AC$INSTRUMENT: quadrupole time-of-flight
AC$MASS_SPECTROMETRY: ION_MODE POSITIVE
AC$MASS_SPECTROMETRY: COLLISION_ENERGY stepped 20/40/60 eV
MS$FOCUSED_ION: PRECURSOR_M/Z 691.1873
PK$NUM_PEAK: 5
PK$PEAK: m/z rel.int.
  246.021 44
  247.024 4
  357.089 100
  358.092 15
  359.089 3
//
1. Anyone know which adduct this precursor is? [2M+Na]+
2. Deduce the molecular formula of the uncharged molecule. C16H18N2O4S
